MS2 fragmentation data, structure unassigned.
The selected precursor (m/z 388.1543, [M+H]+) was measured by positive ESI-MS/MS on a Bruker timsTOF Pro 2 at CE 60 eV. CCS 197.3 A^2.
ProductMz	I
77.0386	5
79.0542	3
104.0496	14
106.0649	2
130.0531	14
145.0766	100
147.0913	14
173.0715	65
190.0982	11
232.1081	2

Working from [M+H]+: M = 388.1543 - 1.0073 = 387.1470 Da.
Formula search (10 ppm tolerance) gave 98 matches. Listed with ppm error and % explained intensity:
C14H19F2N7O4 +0.9 ppm, 100%
C19H22ClN5O2 +2.1 ppm, 100%
C17H18F5N5 -3.1 ppm, 100%
Candidates C19H22ClN5O2 and C17H18F5N5 share identical fragment coverage; final call C19H22ClN5O2 (+2.1 ppm, RDBE 11).
Peak-by-peak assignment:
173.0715 C10H9N2O+, loss of C9H14ClN3O
147.0913 C9H11N2+, loss of C10H12ClN3O2
145.0766 C9H9N2+, loss of C10H14ClN3O2
130.0531 C8H6N2+, loss of C11H17ClN3O2
104.0496 C7H6N+, loss of C12H17ClN4O2
So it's Cc1nc2ccc(C(=O)NC3CC(Cn4cc(Cl)cn4)CC3O)cc2n1C, which fits C19H22ClN5O2.
